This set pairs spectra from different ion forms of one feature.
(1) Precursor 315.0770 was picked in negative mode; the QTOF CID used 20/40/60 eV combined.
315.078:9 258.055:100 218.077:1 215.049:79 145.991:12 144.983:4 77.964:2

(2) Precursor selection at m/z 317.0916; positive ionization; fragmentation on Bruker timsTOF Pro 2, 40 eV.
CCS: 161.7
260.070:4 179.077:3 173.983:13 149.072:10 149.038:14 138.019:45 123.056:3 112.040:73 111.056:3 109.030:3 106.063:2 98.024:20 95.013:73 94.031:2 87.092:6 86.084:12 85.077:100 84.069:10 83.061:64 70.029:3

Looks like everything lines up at 316.0843 from 315.0770 as [M-H]-; 316.0843 from 317.0916 as [M+H]+ neutral.
- Based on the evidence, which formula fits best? C11H16N4O5S
- Major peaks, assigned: from the [M+H]+ precursor, 149.038 C4H9N2O2S+; 112.040 C5H6NO2+; 95.013 C5H3O2+; 85.077 C4H9N2+; 83.061 C4H7N2+
- Structure, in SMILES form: CNC(=O)N1CCN(S(=O)(=O)c2ccc(C(N)=O)o2)CC1
